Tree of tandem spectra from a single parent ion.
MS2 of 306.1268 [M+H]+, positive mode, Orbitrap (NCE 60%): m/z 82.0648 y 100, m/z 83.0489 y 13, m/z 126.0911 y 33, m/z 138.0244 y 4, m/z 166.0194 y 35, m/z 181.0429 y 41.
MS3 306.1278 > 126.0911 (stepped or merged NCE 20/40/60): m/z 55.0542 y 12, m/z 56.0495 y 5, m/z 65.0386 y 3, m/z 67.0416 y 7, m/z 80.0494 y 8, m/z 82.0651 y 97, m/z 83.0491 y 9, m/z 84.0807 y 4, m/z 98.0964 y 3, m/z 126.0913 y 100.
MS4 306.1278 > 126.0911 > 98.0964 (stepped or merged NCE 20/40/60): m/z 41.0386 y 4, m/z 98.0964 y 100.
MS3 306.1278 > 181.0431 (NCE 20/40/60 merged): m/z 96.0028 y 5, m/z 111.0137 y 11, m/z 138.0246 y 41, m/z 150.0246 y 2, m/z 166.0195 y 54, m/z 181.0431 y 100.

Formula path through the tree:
C15H20N3O2S+ -(C8H8N2OS)-> C7H12NO+ -(CO)-> C6H12N+
C15H20N3O2S+ -(C7H11NO)-> C8H9N2OS+
FORMULA	C15H19N3O2S
SMILES	COc1ccc2nc(NC(=O)CC3CCNCC3)sc2c1
